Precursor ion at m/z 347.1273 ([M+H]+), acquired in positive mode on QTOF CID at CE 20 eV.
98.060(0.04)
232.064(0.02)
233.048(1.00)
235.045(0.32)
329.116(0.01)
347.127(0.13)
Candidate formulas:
C17H19ClN4O2 (+1.1 ppm), C14H20ClFN4O3 (-2.2 ppm), C17H18F4O3 (+2.4 ppm); 87 CHNOPSFCl formulas within 10 ppm
So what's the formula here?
C17H19ClN4O2
Peak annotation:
233.048 C12H10ClN2O+, 98.060 C5H8NO+
SMILES:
Cc1nn(-c2ccc(C(=O)NC3(C)CCNC3=O)cc2)c(C)c1Cl
